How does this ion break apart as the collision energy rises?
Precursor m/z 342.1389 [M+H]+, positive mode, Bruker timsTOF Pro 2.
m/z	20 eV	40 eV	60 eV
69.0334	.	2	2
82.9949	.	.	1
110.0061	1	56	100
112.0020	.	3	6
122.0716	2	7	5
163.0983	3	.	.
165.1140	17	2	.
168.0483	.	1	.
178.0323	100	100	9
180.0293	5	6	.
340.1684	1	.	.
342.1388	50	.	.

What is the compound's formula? C17H19N5OS. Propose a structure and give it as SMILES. Cc1oc(-c2cccs2)nc1CN1CCN(c2ncccn2)CC1.
